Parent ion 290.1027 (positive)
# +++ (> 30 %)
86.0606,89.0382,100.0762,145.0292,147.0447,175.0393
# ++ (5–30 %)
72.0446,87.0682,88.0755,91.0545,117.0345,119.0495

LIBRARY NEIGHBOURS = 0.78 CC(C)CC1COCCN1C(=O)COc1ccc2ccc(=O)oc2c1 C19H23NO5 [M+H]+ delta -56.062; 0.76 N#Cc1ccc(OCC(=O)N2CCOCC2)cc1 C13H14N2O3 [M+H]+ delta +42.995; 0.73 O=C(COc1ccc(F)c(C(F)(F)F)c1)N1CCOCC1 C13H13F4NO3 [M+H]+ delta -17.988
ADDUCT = [M+H]+
NEUTRAL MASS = 289.0950
FORMULA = C15H15NO5
FRAGMENTS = 175.0393 C10H7O3+; 145.0292 C9H5O2+; 100.0762 C5H10NO+
SMILES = O=C(COc1ccc2ccc(=O)oc2c1)N1CCOCC1
INSTRUMENT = Bruker timsTOF Pro 2
COLLISION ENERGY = 40 eV
CCS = 170.9
